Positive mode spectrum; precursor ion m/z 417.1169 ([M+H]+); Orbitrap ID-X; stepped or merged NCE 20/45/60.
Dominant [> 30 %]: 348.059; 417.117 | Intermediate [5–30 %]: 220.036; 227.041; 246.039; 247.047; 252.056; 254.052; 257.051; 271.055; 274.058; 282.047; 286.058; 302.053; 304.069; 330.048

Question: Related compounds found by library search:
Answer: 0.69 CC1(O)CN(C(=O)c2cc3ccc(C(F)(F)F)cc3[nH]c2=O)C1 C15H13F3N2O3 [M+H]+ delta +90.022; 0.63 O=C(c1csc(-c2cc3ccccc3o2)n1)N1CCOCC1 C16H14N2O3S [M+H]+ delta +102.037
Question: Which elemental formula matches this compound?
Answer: C20H15F3N4O3
Question: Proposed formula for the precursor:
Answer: C20H16F3N4O3+
Question: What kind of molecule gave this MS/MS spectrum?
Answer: Naphthyridines
Question: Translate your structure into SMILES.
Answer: NC1C2CN(c3nc4c(cc3F)c(=O)c(C(=O)O)cn4-c3ccc(F)cc3F)CC12
Question: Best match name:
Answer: Trovafloxacin
